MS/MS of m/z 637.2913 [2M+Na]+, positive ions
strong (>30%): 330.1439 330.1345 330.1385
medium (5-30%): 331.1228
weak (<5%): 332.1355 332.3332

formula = C13H20F3N3O2
instrument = Bruker timsTOF Pro 2
collision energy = 60 eV
ccs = 237.8
